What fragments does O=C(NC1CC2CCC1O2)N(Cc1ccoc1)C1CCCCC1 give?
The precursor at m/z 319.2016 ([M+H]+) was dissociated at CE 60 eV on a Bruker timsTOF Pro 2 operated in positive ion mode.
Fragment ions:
77.039/78 C6H5+,
79.056/79 C6H7+,
81.035/999 C5H5O+,
83.087/56 C6H11+,
98.061/36 C5H8NO+
